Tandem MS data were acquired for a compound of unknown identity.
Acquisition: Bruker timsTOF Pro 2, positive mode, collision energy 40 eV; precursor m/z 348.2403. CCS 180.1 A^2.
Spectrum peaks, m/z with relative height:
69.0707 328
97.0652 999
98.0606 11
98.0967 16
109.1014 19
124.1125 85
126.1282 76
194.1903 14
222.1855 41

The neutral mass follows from [M+H]+ as 348.2403 - 1.0073 = 347.2330 Da.
Formula: C18H29N5O2, +2.6 ppm, RDBE 7 (one of 13 candidates at 10 ppm).
Interpreting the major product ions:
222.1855 C14H24NO+, loss of C4H6N4O
126.1282 C8H16N+, loss of C10H14N4O2
124.1125 C8H14N+, loss of C10H16N4O2
97.0652 C6H9O+, loss of C12H21N5O
69.0707 C5H9+, loss of C13H21N5O2
Give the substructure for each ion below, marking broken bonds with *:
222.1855 *C1CCN(C(=O)C2(CC)CC2)CC(C)(C)C1
126.1282 *C1CCN(*)CC(C)(C)C1
124.1125 *C1CCN(*)CC(C)(C)C1
97.0652 *C(=O)C1(CC)CC1
Best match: CCC1(C(=O)N2CCC(NC(=O)Cn3ccnn3)CC(C)(C)C2)CC1 [C18H29N5O2]
